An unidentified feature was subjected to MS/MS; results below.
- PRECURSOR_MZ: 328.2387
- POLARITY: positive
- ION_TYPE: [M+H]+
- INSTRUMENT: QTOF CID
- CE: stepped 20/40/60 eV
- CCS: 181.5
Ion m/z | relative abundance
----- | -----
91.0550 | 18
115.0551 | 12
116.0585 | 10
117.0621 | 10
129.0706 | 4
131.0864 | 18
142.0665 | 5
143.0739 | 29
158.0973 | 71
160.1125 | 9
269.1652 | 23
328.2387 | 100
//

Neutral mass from [M+H]+: 328.2387 - 1.0073 = 327.2314 Da.
Within 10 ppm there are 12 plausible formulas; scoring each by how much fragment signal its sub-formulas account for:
C20H29N3O +1.1 ppm, 91%
C10H27F2N9O +2.3 ppm, 38%
C13H26FN9 +5.8 ppm, 47%
Fragment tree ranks C20H29N3O first (+1.1 ppm, RDBE 8).
MS2 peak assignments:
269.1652 C17H21N2O+, loss of C3H9N
160.1125 C11H14N+, loss of C9H16N2O
158.0973 C11H12N+, loss of C9H18N2O
143.0739 C10H9N+, loss of C10H21N2O
142.0665 C10H8N+, loss of C10H22N2O
131.0864 C10H11+, loss of C10H19N3O
129.0706 C10H9+, loss of C10H21N3O
115.0551 C9H7+, loss of C11H23N3O
91.0550 C7H7+, loss of C13H23N3O; benzyl/tropylium
Portions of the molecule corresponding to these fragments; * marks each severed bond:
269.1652 *C(=O)C1CCN(Cc2ccccc2C(C)(C)C#N)CC1
160.1125 *Cc1ccccc1C(C)(C)C#N
158.0973 *Cc1ccccc1C(C)(C)C#N
143.0739 *c1ccccc1C(C)(C)C#N
The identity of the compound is CC(C)NC(=O)C1CCN(Cc2ccccc2C(C)(C)C#N)CC1, formula C20H29N3O.
Isomers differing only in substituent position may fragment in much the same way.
